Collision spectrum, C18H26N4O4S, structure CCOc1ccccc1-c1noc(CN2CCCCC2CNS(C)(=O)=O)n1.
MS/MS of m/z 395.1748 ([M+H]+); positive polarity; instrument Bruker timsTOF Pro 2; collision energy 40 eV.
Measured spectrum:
strong (>30%): 205.101
medium (5-30%): 84.081 [C5H10N+] 127.123 [C7H15N2+] 207.098
weak (<5%): 98.097 [C6H12N+] 110.097 [C7H12N+] 122.027 [C3H8NO2S+] 126.115 [C7H14N2+]
Collision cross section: 189.9
